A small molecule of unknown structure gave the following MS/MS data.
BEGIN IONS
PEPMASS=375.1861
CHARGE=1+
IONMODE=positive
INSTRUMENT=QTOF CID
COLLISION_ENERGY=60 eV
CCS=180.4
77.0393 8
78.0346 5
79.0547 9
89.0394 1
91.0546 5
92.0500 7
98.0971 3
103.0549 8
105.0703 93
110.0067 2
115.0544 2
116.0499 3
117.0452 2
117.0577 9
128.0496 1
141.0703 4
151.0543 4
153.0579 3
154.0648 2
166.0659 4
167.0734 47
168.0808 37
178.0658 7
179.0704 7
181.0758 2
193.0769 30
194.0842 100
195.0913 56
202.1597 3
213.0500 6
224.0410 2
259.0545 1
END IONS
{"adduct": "[M+H]+", "neutral_mass": "374.1776", "precursor_ion": "C19H27N4O2S+", "fragments": "194.0842 C13H10N2+; 193.0769 C13H9N2+; 168.0808 C12H10N+; 167.0734 C12H9N+; 105.0703 C8H9+", "diagnostic_ions": "77.0393 = phenyl", "formula": "C19H26N4O2S", "rdbe": "9", "groups": "tertiary amine; aniline nitrogen; sulfonamide; benzene ring; pyridine; piperidine", "smiles": "CC1CCCN(Cc2ccccc2CNc2ncccc2S(N)(=O)=O)C1", "name": "2-[({2-[(3-methylpiperidin-1-yl)methyl]phenyl}methyl)amino]pyridine-3-sulfonamide"}
